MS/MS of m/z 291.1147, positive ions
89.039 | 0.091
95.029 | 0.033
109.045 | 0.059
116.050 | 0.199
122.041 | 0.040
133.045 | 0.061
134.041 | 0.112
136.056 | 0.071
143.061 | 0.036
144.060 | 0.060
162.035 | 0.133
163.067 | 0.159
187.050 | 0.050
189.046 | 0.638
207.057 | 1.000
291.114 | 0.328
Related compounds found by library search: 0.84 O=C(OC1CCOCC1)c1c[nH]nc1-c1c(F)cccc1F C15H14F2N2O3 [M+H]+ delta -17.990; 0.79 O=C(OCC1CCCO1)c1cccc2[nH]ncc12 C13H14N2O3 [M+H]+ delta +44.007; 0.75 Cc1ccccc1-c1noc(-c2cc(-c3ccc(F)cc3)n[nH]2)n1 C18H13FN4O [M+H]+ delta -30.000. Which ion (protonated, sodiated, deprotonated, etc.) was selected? [M+H]+. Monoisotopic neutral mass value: 290.1067. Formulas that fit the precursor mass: C8H15FN8OS (+0.2 ppm), C15H15FN2O3 (+2.6 ppm), C14H20ClFO3 (-3.7 ppm), C13H12F2N6 (-6.0 ppm), C13H15ClN6 (+9.5 ppm); 40 CHNOPSFCl formulas within 10 ppm. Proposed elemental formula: C15H15FN2O3. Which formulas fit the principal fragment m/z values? 207.057 C10H8FN2O2+; 189.046 C10H6FN2O+; 163.067 C9H8FN2+. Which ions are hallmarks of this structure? 109.045 = fluorobenzyl. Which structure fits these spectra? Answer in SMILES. O=C(OC1CCOCC1)c1c[nH]nc1-c1ccccc1F. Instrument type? Bruker timsTOF Pro 2. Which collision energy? stepped 20/40/60 eV. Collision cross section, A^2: 170.9.
